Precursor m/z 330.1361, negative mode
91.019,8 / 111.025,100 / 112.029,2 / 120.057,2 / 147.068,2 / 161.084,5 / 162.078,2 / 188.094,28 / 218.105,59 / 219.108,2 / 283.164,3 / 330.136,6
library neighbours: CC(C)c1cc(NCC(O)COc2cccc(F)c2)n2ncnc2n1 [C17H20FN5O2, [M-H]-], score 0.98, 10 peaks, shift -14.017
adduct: [M-H]-
formula: C16H18FN5O2
fragments: 218.105 C10H12N5O-; 188.094 C9H10N5-; 111.025 C6H4FO-
groups: alcohol, benzene ring, pyrimidine, aryl fluoride
smiles: CCc1cc(NCC(O)COc2cccc(F)c2)n2ncnc2n1
instrument: Bruker timsTOF Pro 2
collision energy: stepped 20/40/60 eV
ccs: 182.9
